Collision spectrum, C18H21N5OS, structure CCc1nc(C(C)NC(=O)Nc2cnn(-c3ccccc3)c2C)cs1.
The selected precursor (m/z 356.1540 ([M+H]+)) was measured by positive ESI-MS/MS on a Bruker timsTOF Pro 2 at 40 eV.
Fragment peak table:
strong (>30%): 140.0535 [C7H10NS+]
medium (5-30%): 200.0826 [C11H10N3O+] 85.0114
weak (<5%): 174.1032 [C10H12N3+] 157.0767 [C10H9N2+] 125.0299 [C6H7NS+]
